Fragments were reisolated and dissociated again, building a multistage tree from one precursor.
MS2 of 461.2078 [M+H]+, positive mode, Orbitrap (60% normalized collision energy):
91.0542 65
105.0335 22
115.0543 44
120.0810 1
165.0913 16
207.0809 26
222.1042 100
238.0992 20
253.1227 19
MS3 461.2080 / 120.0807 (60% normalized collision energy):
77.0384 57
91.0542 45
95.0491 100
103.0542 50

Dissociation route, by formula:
C27H29N2O5+, minus C19H19NO5 gives C8H10N+
1. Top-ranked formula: C27H28N2O5
2. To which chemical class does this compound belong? Carboxylic acids and derivatives
3. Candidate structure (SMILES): COc1cc2c(cc1OC)C(c1ccccc1)N(C(=O)NC(Cc1ccccc1)C(=O)O)CC2
